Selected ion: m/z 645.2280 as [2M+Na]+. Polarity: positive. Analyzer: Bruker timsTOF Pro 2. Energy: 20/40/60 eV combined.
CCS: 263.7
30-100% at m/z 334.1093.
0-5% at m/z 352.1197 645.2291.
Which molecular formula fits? C15H21NO4S
Molecular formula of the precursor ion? C30H42N2NaO8S2+
Give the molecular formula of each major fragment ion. 334.1093 C15H21NNaO4S+
